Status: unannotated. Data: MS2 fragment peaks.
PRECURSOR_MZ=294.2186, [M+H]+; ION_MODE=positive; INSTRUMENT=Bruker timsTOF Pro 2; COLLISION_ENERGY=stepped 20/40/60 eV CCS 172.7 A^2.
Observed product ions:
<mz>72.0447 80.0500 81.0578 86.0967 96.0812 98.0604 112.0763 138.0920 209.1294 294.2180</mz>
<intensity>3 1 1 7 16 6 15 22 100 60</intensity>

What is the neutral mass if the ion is [M+H]+? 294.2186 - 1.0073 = 293.2113 Da.
9 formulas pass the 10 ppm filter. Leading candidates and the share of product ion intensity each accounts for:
C9H27N9S +1.1 ppm, 87%
C14H32NO3P -2.2 ppm, 64%
C16H27N3O2 +3.4 ppm, 100%
C11H28ClN7 +6.3 ppm, 64%
C9H24FN9O +8.7 ppm, 87%
Formula C16H27N3O2 matches the most product ion signal (+3.4 ppm, 5 rings plus double bonds).
Given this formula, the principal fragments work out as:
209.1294 C11H17N2O2+, loss of C5H11N
138.0920 C8H12NO+, loss of C8H16N2O
112.0763 C6H10NO+, loss of C10H18N2O
96.0812 C6H10N+, loss of C10H18N2O2
86.0967 C5H12N+, loss of C11H16N2O2
Here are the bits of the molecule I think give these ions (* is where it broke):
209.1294 *CCNC(=O)C(C)(C)c1c(C)noc1C
138.0920 *C(C)(C)c1c(C)noc1C
112.0763 *CCNC(=O)C(*)(C)C
96.0812 *CN(CC)C1CC1
The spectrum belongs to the C16H27N3O2 compound CCN(CCNC(=O)C(C)(C)c1c(C)noc1C)C1CC1.
